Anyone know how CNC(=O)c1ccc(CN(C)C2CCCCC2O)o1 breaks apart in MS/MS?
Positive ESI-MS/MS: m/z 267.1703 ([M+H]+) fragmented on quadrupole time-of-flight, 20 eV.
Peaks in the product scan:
#MZ	Intensity
138.0554	100
267.1713	20
110.0606	8
249.1605	6
Ion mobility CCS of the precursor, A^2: 158.3
